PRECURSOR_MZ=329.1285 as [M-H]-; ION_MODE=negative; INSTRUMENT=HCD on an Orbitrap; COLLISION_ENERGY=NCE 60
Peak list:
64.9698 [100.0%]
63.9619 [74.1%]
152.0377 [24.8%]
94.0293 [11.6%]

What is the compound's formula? C13H22N4O4S
Assign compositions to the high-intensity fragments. 64.9698 HO2S-, 63.9619 O2S-
What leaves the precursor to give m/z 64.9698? C13H20N4O2
Substructure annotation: amide; sulfonamide; pyridine
Putative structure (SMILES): CCOCCNS(=O)(=O)c1cccc(N(C)CC(=O)NC)n1
